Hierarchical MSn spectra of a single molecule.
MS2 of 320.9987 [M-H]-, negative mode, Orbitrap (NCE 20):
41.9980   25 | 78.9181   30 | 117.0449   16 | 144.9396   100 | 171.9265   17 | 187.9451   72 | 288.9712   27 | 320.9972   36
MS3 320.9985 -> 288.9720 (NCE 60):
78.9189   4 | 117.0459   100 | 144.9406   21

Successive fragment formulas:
C12H10BrN4O2- -(CH4O)-> C11H6BrN4O-
1. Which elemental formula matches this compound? C12H11BrN4O2
2. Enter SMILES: COc1ccccc1C=NNC(=O)c1[nH]ncc1Br
3. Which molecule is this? 4-bromo-N'-(2-methoxybenzylidene)-1H-pyrazole-5-carbohydrazide
